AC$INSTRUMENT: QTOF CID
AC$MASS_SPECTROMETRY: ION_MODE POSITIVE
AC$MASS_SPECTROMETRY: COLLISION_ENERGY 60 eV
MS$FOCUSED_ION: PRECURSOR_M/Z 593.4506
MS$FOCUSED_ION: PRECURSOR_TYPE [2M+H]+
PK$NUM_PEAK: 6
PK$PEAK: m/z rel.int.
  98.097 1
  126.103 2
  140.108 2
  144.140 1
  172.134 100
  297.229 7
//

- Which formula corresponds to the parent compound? C15H28N4O2
- Which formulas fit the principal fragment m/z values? 297.229 C15H29N4O2+, 172.134 C9H18NO2+
- Anyone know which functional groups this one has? methoxy, tertiary amine, morpholine
- Structure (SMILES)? COCC1CN(Cc2nnc(C(C)C)n2C)CC(C)(C)O1
